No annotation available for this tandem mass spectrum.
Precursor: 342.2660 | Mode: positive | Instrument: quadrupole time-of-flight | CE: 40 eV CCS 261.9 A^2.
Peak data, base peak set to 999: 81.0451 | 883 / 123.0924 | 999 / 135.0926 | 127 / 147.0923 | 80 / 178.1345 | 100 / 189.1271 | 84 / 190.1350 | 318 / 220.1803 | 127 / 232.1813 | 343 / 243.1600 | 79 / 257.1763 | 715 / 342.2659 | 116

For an [M+H]+ ion, the uncharged species has mass 342.2660 - 1.0073 = 341.2587 Da.
Mass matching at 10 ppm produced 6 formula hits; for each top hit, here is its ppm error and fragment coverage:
C17H32FN5O -1.1 ppm, 58%
C20H31N5 +2.3 ppm, 100%
C19H36ClN3 -3.1 ppm, 67%
C19H35NO4 +6.2 ppm, 23%
C17H35N5S -7.6 ppm, 58%
Formula C20H31N5 matches the most product ion signal (+2.3 ppm, 8 rings plus double bonds).
Product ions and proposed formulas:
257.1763 C15H21N4+, loss of C5H11N
232.1813 C14H22N3+, loss of C6H10N2
220.1803 C13H22N3+, loss of C7H10N2
190.1350 C11H16N3+, loss of C9H16N2
135.0926 C8H11N2+, loss of C12H21N3
123.0924 C7H11N2+, loss of C13H21N3
81.0451 C4H5N2+, loss of C16H27N3
Assign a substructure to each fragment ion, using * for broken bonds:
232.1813 *CNc1cccc(N2CCN(C(C)C)CC2)c1
220.1803 *Nc1cccc(N2CCN(C(C)C)CC2)c1
190.1350 *CNc1cccc(N2CCN(*)CC2)c1
123.0924 *Cc1cnn(C(C)C)c1
Record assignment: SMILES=CC(C)N1CCN(c2cccc(NCc3cnn(C(C)C)c3)c2)CC1; formula=C20H31N5
